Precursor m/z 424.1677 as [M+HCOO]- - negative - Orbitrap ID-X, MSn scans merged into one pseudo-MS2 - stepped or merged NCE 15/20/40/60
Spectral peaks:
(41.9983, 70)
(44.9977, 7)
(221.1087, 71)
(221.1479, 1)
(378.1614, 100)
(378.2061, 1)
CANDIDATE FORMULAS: C22H22FN3O2 (-0.3 ppm), C17H25F4N3S (-2.7 ppm), C11H25ClF3N7O2 (-4.1 ppm); 36 CHNOPSFCl formulas within 5 ppm
FORMULA: C22H22FN3O2
DIAGNOSTIC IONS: 41.9983 = cyanate
GROUPS: urea; benzene ring; pyridine; piperidine; aryl fluoride
SMILES: O=C(NCc1c[nH]c(=O)c2ccccc12)N1CCCCC1c1ccc(F)cc1
